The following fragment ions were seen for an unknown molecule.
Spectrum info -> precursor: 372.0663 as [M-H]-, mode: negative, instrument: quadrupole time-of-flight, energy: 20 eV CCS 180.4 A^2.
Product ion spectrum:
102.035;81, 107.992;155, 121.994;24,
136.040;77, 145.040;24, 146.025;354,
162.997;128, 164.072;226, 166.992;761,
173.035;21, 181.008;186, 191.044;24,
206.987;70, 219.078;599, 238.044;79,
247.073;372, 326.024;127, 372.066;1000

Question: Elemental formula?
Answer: C17H15N3O5S
Question: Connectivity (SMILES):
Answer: CCOC(=O)c1ccccc1NC(=O)Cn1c(-c2cccs2)noc1=O
Question: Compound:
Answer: ethyl 2-{2-[5-oxo-3-(thiophen-2-yl)-4,5-dihydro-1,2,4-oxadiazol-4-yl]acetamido}benzoate
